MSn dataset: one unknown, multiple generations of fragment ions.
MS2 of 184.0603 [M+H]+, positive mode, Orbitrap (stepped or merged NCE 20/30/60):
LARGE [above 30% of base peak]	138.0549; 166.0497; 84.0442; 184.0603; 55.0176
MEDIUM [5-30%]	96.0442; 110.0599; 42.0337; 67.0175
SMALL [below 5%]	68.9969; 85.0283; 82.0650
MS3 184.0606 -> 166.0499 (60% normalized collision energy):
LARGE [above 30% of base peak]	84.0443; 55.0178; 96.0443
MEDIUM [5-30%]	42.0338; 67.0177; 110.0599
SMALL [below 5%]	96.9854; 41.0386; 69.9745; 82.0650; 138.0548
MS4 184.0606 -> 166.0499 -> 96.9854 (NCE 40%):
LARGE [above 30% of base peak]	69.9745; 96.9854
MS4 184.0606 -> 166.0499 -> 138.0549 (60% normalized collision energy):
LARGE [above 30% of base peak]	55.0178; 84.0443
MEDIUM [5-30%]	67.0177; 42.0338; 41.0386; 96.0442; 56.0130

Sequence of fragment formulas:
C8H10NO4+ -(H2O)-> C8H8NO3+ -(CO)-> C7H8NO2+
{"formula": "C8H9NO4", "smiles": "Cc1cc(O)cc(=O)n1CC(=O)O"}
